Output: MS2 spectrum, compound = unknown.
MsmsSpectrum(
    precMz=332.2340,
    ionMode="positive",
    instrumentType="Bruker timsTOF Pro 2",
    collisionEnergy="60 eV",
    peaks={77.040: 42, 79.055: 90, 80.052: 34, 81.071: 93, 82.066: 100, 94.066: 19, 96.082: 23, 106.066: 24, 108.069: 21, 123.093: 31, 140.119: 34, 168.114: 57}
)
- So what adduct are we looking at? [M+H]+
- So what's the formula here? C19H29N3O2
- Predicted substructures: amide, piperidine
- Report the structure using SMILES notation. O=C(CC(C1CCC1)C1CCC1)N1CCC(Cc2ncon2)CC1
- Library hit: 3,3-dicyclobutyl-1-{4-[(1,2,4-oxadiazol-3-yl)methyl]piperidin-1-yl}propan-1-one
